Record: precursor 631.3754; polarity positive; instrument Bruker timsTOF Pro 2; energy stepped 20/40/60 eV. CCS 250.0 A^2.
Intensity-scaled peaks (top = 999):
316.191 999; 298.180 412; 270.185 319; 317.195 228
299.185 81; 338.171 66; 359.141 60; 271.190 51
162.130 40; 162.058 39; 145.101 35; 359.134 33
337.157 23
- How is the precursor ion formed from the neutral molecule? [2M+H]+
- Which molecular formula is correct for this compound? C19H25NO3
- Enter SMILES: O=C(O)C1CCC(C(=O)N2CCC(Cc3ccccc3)C2)CC1
